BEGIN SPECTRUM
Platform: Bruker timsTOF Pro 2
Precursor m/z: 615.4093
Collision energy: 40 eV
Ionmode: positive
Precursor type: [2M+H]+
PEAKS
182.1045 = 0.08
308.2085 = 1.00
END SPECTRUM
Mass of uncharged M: 307.2008
What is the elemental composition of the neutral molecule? C15H25N5O2
Substructures: amide, lactam
What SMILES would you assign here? CCCCC(CC)C(=O)N(C)Cc1nnc2n1CCNC2=O
Identify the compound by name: 2-ethyl-N-methyl-N-({8-oxo-5H,6H,7H,8H-[1,2,4]triazolo[4,3-a]pyrazin-3-yl}methyl)hexanamide
